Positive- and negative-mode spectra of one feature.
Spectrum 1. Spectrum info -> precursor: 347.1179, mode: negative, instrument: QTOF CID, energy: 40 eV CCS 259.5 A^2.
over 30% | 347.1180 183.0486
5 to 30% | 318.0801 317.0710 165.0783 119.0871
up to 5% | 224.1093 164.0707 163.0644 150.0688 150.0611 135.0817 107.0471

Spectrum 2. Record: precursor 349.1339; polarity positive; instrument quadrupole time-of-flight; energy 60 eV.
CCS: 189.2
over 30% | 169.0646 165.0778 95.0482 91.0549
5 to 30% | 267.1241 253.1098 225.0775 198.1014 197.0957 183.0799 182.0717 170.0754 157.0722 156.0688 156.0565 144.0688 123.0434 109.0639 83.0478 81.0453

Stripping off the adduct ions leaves 348.1252 from 347.1179 as [M-H]-, 348.1266 from 349.1339 as [M+H]+.
Formula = C16H20N4O3S
Fragments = from the [M+H]+ precursor, 165.0778 C7H9N4O+, 91.0549 C7H7+, 81.0453 C4H5N2+
Smiles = CCCc1ccc(S(=O)(=O)Nc2cc3n(n2)CCN(C)C3=O)cc1
Name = N-{5-methyl-4-oxo-4H,5H,6H,7H-pyrazolo[1,5-a]pyrazin-2-yl}-4-propylbenzene-1-sulfonamide
